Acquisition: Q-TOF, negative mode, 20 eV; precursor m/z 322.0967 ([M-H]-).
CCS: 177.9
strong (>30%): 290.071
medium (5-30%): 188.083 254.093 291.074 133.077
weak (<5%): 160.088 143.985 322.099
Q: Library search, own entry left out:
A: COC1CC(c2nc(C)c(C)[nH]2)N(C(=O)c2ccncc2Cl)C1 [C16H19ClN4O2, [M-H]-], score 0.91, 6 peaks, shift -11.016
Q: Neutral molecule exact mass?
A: 323.1037
Q: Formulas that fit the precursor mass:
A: C15H18ClN3O3 (+1.0 ppm), C10H18ClF4N3O2 (+5.0 ppm), C13H15ClFN7 (-6.7 ppm), C12H18FNO8 (+7.2 ppm); 55 CHNOPSFCl formulas within 10 ppm
Q: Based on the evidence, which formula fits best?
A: C15H18ClN3O3
Q: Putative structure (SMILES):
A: COC1CC(c2nc(C)c(C)[nH]2)N(C(=O)c2ccc(Cl)o2)C1
Q: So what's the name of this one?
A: 2-[(2S,4R)-1-(5-chlorofuran-2-carbonyl)-4-methoxypyrrolidin-2-yl]-4,5-dimethyl-1H-imidazole
